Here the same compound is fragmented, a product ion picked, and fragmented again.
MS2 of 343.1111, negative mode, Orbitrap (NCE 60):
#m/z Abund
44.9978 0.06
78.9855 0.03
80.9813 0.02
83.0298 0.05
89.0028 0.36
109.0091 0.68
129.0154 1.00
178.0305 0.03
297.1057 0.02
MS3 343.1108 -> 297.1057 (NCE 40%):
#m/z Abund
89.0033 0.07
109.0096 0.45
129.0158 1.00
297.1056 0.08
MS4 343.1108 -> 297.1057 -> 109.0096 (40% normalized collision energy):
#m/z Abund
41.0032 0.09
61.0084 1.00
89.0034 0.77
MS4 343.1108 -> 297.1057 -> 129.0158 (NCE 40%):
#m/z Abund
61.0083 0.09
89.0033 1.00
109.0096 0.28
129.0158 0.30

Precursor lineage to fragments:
C15H17F2N2O5- -(CH2O2)-> C14H15F2N2O3- -(C8H13FN2O2)-> C6H2FO-
C15H17F2N2O5- -(CH2O2)-> C14H15F2N2O3- -(C8H12N2O2)-> C6H3F2O-
What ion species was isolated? [M+HCOO]-. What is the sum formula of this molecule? C14H16F2N2O3. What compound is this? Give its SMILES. CC(CN1CCCC1=O)NC(=O)c1c(F)ccc(O)c1F.
